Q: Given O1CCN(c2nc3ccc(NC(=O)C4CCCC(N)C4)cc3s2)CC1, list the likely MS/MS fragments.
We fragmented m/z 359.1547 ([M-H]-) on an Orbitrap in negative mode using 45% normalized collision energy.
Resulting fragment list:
strong (30-100%) | 189.0356,232.0178 [C10H6N3O2S-],234.0704 [C11H12N3OS-],236.0697,263.0566,359.1541 [C18H23N4O2S-]
medium (5-30%) | 41.9980 [CNO-],118.0406,190.0074 [C8H4N3OS-],216.0227 [C10H6N3OS-],301.1101
